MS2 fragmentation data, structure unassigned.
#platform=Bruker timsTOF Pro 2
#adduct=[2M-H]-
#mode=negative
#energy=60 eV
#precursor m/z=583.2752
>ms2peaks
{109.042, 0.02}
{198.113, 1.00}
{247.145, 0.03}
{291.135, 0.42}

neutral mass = 292.1423
precursor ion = C30H39N4O8-
fragments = 291.135 C15H19N2O4-, 198.113 C10H16NO3-
formula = C15H20N2O4
rdbe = 7
groups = carboxylic acid, amide, piperidine
smiles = O=C(O)C1CCC(C2CCN(C(=O)c3ccc[nH]3)CC2)O1
